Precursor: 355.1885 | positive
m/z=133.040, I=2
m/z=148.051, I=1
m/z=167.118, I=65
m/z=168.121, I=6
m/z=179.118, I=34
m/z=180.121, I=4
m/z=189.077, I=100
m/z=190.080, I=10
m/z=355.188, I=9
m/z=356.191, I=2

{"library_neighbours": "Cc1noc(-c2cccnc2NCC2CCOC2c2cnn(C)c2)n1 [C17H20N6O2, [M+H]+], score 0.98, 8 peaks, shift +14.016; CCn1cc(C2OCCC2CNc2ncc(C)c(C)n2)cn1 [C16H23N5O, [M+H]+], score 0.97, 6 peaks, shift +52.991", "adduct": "[M+H]+", "formula": "C18H22N6O2", "precursor_ion": "C18H23N6O2+", "fragments": "189.077 C9H9N4O+; 179.118 C10H15N2O+; 167.118 C9H15N2O+", "groups": "pyridine, pyrazole", "name": "N-{[(2S,3R)-2-(1-ethyl-1H-pyrazol-4-yl)oxolan-3-yl]methyl}-3-(3-methyl-1,2,4-oxadiazol-5-yl)pyridin-2-amine", "smiles": "CCn1cc(C2OCCC2CNc2ncccc2-c2nc(C)no2)cn1", "instrument": "Bruker timsTOF Pro 2", "collision_energy": "20 eV", "ccs": "188.2"}
